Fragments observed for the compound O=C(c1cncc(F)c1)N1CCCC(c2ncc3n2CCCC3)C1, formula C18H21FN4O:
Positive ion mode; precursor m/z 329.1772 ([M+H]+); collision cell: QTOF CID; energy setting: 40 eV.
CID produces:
96.025 6 C5H3FN+
123.092 4
124.020 23 C6H3FNO+
135.092 6
136.099 5 C8H12N2+
137.107 2 C8H13N2+
147.092 5 C9H11N2+
149.108 5 C9H13N2+
161.108 10
175.123 7 C11H15N2+
176.130 6 C11H16N2+
177.139 4 C11H17N2+
189.139 33 C12H17N2+
204.150 3 C12H18N3+
207.093 3 C11H12FN2O+
260.120 5
329.178 100 C18H22FN4O+
